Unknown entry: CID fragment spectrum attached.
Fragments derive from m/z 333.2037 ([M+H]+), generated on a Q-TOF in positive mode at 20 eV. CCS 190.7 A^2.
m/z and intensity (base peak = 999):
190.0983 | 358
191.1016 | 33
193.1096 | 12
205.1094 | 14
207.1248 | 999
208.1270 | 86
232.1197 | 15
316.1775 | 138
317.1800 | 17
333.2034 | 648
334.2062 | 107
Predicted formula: C16H24N6O2. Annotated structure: CC(C)(C)c1nc(CN2CCCC(c3cc(C(N)=O)[nH]n3)C2)no1.
